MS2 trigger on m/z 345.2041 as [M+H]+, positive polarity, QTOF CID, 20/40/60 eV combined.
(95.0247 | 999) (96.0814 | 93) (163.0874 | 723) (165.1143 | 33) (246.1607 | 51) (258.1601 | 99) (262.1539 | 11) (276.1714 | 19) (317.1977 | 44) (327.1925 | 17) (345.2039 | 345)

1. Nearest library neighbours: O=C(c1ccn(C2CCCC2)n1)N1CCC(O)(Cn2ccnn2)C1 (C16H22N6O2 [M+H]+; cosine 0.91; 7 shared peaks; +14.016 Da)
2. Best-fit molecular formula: C17H24N6O2
3. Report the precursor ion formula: C17H25N6O2+
4. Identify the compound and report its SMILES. O=C(c1ccn(C2CCCC2)n1)N1CCCC(O)(Cn2ccnn2)C1
